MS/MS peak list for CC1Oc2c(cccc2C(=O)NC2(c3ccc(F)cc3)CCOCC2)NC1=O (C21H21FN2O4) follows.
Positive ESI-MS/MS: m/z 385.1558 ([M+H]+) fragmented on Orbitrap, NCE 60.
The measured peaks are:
          mass/charge  Relative intensity %                   ion
=================================================================
              55.0179                    11                C3H3O+
             103.0542                     5                 C8H7+
             109.0448                    53                C7H6F+
             119.0492                    18                C8H7O+
             121.0448                    27                C8H6F+
             123.0605                    21                C8H8F+
             135.0605                    18                C9H8F+
             136.0394                    13              C7H6NO2+
             136.0758                    18              C8H10NO+
             146.0528                     7               C10H7F+
             149.0762                    35              C10H10F+
             161.0762                     5              C11H10F+
             162.0550                    45              C9H8NO2+
             172.0395                    21             C10H6NO2+
             180.0657                    19
             190.0500                   100             C10H8NO3+
